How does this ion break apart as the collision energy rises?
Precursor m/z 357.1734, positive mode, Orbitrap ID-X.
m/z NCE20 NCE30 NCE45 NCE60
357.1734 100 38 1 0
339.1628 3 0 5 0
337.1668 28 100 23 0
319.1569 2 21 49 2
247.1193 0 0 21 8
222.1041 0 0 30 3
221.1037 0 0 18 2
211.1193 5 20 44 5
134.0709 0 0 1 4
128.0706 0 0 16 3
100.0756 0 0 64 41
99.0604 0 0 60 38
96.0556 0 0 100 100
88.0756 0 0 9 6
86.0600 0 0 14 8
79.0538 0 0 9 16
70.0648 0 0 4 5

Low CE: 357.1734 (C16H23F2N4O3+) most intense. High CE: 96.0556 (C4H6N3+) most intense.
Adduct: [M+H]+
Fragments: 337.1668 C16H22FN4O3+, 319.1569 C16H20FN4O2+, 247.1193 C12H15N4O2+, 222.1041 C11H13FN3O+, 221.1037 C10H13N4O2+, 211.1193 C9H15N4O2+, 128.0706 C6H10NO2+, 100.0756 C5H10NO+
Formula: C16H22F2N4O3
Smiles: O=C(Nc1ccn(CC(=O)N2CCOCC2)n1)C1CCC(F)(F)CC1
